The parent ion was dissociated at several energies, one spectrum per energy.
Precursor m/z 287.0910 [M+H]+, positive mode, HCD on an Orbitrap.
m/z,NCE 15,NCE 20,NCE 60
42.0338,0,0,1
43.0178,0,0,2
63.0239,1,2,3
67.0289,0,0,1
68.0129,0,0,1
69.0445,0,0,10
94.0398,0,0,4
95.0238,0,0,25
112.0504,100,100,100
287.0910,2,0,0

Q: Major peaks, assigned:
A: 112.0504 C4H6N3O+; 95.0238 C4H3N2O+; 69.0445 C3H5N2+
Q: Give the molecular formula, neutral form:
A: C9H11FN6O4
Q: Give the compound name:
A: Azvudine
Q: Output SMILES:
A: [N-]=[N+]=NC1(CO)OC(n2ccc(N)nc2=O)C(F)C1O
